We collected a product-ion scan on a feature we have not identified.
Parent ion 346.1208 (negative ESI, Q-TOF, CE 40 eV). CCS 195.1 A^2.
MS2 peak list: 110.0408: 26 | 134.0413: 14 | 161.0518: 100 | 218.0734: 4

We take [M-H]-, so the intact neutral weighs 346.1208 + 1.0073 = 347.1281 Da.
Accurate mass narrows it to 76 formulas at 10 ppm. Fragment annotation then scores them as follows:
C17H18FN3O4 -0.2 ppm, 100%
C13H17N9OS +1.2 ppm, 100%
C18H19F2N3S +3.7 ppm, 100%
C18H14FN7 -4.0 ppm, 100%
C10H15F2N9O3 +4.3 ppm, 100%
Tied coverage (C17H18FN3O4 / C18H14FN7). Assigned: C17H18FN3O4 | -0.2 ppm | RDBE 10
Identify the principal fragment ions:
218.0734 C11H9FN3O-, loss of C6H8O3
161.0518 C9H6FN2-, loss of C8H11NO4
Identification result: 2-{1-[1-(4-fluorophenyl)-1H-pyrazol-3-yl]-N-(oxan-4-yl)formamido}acetic acid (C17H18FN3O4) with SMILES OC(=O)CN(C(=O)c1ccn(-c2ccc(F)cc2)n1)C1CCOCC1.
